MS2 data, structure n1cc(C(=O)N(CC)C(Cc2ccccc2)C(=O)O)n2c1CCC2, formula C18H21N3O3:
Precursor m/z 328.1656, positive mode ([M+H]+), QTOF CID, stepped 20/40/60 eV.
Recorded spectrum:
328.167|100,
180.114|12,
166.074|25,
164.119|6,
164.082|5,
153.066|13,
149.072|7,
137.080|5,
136.088|5,
109.076|13,
108.069|23
